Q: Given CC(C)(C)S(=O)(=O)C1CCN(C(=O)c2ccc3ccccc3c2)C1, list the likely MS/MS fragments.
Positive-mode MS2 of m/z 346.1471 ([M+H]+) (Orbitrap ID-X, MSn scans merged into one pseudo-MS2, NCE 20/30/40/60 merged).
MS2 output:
51.0229(10) = C4H3+
53.0385(2) = C4H5+
74.0150(3)
75.0228(6)
76.0307(2)
77.0385(12) = C6H5+
91.0542(3)
95.0491(13)
115.0542(3)
117.0698(4)
118.0320(5) = C4H8NOS+
126.0463(15) = C10H6+
127.0541(27) = C10H7+
145.0647(40)
155.0490(100) = C11H7O+
155.0602(71)
290.0848(10) = C15H16NO3S+
346.1469(26) = C19H24NO3S+
